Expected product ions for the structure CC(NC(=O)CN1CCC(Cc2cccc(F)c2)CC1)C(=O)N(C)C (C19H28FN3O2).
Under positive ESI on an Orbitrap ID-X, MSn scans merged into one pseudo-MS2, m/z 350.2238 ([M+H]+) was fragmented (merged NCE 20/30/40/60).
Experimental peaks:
44.0495 (10)
70.0651 (22)
83.0291 (9)
96.0808 (19)
109.0448 (50)
206.1341 (100)
277.1714 (14)
350.2234 (10)
